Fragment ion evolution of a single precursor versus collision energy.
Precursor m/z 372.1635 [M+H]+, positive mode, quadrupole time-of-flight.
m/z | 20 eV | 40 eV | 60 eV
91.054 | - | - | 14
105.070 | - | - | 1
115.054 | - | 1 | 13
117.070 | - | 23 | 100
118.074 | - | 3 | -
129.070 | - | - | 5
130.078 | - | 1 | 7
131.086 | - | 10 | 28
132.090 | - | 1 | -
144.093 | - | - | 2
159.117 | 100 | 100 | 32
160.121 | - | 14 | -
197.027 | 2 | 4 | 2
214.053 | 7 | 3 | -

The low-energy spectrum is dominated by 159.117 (C12H15+), the high-energy spectrum by 117.070 (C9H9+).
fragments	159.117 C12H15+, 131.086 C10H11+, 117.070 C9H9+, 115.054 C9H7+, 91.054 C7H7+
formula	C21H25NO3S
smiles	Cc1ccc(C(=O)NC(C)c2ccc3c(c2)CCCC3)cc1S(C)(=O)=O
name	3-methanesulfonyl-4-methyl-N-[1-(5,6,7,8-tetrahydronaphthalen-2-yl)ethyl]benzamide
